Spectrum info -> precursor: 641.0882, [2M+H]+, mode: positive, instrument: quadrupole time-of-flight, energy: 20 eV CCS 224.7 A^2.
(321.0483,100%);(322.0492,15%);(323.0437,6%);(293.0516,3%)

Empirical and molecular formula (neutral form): C12H14ClFN2O3S
